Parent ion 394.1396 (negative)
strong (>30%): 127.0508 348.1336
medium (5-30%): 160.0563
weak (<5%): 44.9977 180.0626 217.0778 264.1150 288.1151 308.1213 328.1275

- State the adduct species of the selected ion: [M+HCOO]-
- State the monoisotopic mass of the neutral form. 349.1413
- Formula: C15H19F4N3O2
- Fragment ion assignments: 348.1336 C15H18F4N3O2-, 308.1213 C15H16F2N3O2-, 288.1151 C15H15FN3O2-, 160.0563 C10H7FN-, 127.0508 C5H7N2O2-
- Neutral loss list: CH2O2 (formic acid from the adduct) to 348.1336
- Give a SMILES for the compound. CCNC(=O)CNC(=O)C(NCC(F)(F)F)c1ccc(F)cc1C
- Instrument: Orbitrap ID-X
- CE: 20% (normalized)
